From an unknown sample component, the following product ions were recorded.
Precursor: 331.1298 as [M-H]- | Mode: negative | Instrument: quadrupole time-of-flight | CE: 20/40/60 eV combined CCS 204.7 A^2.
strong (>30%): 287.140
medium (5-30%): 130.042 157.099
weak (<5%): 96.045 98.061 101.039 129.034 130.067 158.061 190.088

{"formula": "C17H20N2O5", "smiles": "O=C(C)NCC1CN(Cc2ccc3oc(C(=O)O)cc3c2)CCO1"}
